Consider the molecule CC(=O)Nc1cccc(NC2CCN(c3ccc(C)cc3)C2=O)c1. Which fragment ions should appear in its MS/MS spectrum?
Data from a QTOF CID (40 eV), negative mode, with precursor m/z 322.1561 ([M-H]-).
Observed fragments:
strong (>30%): 133.041 [C7H5N2O-] 148.064 [C8H8N2O-]
medium (5-30%): 133.076 [C8H9N2-] 146.049 [C8H6N2O-] 175.087 [C10H11N2O-]
weak (<5%): 107.061 [C6H7N2-] 170.048 [C10H6N2O-] 280.146 [C17H18N3O-]
